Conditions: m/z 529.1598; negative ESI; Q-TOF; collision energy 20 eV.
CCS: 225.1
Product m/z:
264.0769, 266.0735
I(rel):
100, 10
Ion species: [2M-H]-
What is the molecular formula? C10H12ClN7
